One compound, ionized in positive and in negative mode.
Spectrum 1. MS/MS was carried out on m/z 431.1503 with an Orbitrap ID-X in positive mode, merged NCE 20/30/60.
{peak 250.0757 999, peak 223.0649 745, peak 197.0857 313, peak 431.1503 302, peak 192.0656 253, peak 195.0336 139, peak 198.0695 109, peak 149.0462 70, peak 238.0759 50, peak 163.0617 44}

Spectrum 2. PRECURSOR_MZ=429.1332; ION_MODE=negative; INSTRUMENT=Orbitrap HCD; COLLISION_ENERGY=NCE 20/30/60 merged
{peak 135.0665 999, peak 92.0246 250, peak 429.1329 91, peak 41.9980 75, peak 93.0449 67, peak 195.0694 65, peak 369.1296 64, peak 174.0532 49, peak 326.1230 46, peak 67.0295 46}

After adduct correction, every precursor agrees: 430.1430 from 431.1503 as [M+H]+, 430.1405 from 429.1332 as [M-H]-.
{"formula": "C19H22N6O4S", "fragments": "from the [M+H]+ precursor, 250.0757 C10H12N5OS+; 238.0759 C9H12N5OS+; 192.0656 C10H10NO3+; 149.0462 C6H5N4O+", "name": "N-(3,4-DIMETHOXYPHENYL)-2-[3-OXO-7-(THIOMORPHOLIN-4-YL)-2H,3H-[1,2,4]TRIAZOLO[4,3-A]PYRIMIDIN-2-YL]ACETAMIDE", "smiles": "COc1ccc(NC(=O)Cn2nc3nc(N4CCSCC4)ccn3c2=O)cc1OC"}
